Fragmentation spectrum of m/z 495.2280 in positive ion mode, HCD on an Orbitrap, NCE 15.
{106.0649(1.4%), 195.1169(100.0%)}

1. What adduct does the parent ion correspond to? [M+H]+
2. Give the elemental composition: C31H30N2O4
3. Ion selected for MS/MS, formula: C31H31N2O4+
4. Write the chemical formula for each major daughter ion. 195.1169 C15H15+
5. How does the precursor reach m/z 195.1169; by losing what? C16H16N2O4
6. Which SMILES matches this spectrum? Cc1ccc(C(NC(=O)Cc2ccc3oc(C(O)c4c(C)noc4C)cc3c2)c2ccccc2)c(C)c1
